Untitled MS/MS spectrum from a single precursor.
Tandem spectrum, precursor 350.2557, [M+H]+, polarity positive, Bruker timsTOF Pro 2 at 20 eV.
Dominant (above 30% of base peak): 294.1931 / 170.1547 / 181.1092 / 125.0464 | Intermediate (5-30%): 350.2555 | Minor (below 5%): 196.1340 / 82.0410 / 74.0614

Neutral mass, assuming [M+H]+: 350.2557 - 1.0073 = 349.2484 Da.
Of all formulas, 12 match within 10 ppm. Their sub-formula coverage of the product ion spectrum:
C15H32FN5O3 -1.4 ppm, 100%
C18H31N5O2 +1.9 ppm, 100%
C16H36N3O3P -2.9 ppm, 99%
C18H39NOS2 +3.2 ppm, 98%
C17H36ClN3O2 -3.4 ppm, 98%
Equal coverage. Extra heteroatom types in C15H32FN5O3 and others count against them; C18H31N5O2 stands (+1.9 ppm, RDBE 6).
Subformula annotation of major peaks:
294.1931 C14H24N5O2+, loss of butene (C4H8)
196.1340 C11H18NO2+, loss of C7H14N4
181.1092 C8H13N4O+, loss of C10H19NO
170.1547 C10H20NO+, loss of C8H12N4O
125.0464 C4H5N4O+, loss of C14H27NO
What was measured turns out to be CC(C)(C)n1ncnc1CNC(=O)N1CCOC(C2CCCCC2)C1, i.e. C18H31N5O2.
